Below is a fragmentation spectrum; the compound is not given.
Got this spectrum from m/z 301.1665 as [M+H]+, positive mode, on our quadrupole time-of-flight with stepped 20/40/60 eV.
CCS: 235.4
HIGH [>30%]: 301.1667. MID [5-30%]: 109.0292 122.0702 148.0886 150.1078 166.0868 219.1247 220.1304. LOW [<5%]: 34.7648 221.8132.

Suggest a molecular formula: C16H20N4O2
Structure, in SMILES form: Cc1ccc(N2CCCN(C(=O)c3ccc(C)o3)CC2)nn1
